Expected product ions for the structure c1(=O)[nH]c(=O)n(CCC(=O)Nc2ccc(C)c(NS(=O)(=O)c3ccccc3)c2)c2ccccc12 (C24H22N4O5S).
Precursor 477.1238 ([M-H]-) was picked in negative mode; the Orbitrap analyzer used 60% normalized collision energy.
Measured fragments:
- 41.9981 (0.10) = CNO-
- 141.0009 (0.16) = C6H5O2S-
- 161.0350 (1.00)
- 261.0704 (0.02) = C13H13N2O2S-
